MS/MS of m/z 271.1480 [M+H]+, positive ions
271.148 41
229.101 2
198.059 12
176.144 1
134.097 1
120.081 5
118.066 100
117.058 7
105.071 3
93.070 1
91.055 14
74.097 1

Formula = C13H22N2O2S
Fragments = 198.059 C9H12NO2S+, 120.081 C8H10N+, 118.066 C8H8N+, 117.058 C8H7N+, 91.055 C7H7+
Diagnostic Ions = 91.055 = benzyl/tropylium
Smiles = CC(C)N(C)Cc1ccccc1CNS(C)(=O)=O
Instrument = Bruker timsTOF Pro 2
Collision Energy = 20/40/60 eV combined
Ccs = 155.5
